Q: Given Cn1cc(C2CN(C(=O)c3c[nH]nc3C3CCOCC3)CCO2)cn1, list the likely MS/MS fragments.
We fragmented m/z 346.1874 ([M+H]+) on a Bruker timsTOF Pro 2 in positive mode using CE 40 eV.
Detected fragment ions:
strong (>30%): 109.040 [C5H5N2O+] 133.077 [C8H9N2+] 168.114 [C8H14N3O+]
medium (5-30%): 95.061 [C5H7N2+] 106.066 [C7H8N+] 107.061 [C6H7N2+] 109.077 [C6H9N2+] 121.077 [C7H9N2+] 123.080 123.092 [C7H11N2+] 125.072 [C6H9N2O+] 135.056 [C7H7N2O+] 149.072 [C8H9N2O+] 151.087 [C8H11N2O+] 161.072 [C9H9N2O+] 179.082 [C9H11N2O2+]
